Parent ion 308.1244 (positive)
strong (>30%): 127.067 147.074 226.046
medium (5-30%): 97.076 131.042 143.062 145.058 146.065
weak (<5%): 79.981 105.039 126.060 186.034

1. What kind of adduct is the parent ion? [M+H]+
2. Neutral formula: C12H19F2N3O2S
3. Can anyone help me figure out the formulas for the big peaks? 226.046 C6H10F2N3O2S+; 186.034 C6H8N3O2S+; 147.074 C6H9F2N2+; 146.065 C6H12NOS+; 145.058 C6H7F2N2+; 131.042 C5H5F2N2+; 97.076 C5H9N2+; 79.981 H2NO2S+
4. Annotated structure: CCC1(CNS(=O)(=O)c2c(C(F)F)c(C)nn2C)CC1
5. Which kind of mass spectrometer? Bruker timsTOF Pro 2
6. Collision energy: 40 eV
7. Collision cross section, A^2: 165.7
